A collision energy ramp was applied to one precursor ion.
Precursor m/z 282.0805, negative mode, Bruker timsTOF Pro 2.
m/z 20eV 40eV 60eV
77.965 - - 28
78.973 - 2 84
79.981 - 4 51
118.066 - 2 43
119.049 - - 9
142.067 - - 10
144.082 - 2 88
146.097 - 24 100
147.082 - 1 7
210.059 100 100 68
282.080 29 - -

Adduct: [M-H]-
Fragments: 210.059 C10H12NO2S-, 79.981 H2NO2S-, 78.973 HNO2S-, 77.965 NO2S-
Formula: C13H17NO4S
Smiles: O=C(O)CCNS(=O)(=O)c1ccc2c(c1)CCCC2
Name: 3-(5,6,7,8-tetrahydronaphthalene-2-sulfonamido)propanoic acid
